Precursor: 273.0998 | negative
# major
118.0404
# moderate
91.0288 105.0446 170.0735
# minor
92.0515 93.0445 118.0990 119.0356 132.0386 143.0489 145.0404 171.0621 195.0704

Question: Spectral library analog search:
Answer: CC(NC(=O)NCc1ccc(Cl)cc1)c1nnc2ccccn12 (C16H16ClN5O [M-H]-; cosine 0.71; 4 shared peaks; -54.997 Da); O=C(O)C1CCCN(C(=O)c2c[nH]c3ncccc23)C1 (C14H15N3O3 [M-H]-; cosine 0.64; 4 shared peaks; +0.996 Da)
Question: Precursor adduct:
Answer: [M-H]-
Question: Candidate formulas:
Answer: C13H14N4O3 (+1.8 ppm), C12H19ClN2O3 (-4.9 ppm), C8H14F4N4O2 (+6.5 ppm), C6H19FN6OS2 (+9.1 ppm); 27 CHNOPSFCl formulas within 10 ppm
Question: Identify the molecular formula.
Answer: C13H14N4O3
Question: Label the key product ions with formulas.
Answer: 118.0404 C6H4N3-
Question: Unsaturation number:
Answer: 9
Question: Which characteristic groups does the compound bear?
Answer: carboxylic acid; amide; piperidine; imidazole
Question: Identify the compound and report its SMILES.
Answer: O=C(O)C1CCCCN1C(=O)c1cnc2cccnn12
Question: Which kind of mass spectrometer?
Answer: Bruker timsTOF Pro 2
Question: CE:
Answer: 60 eV
Question: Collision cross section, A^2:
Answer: 186.4
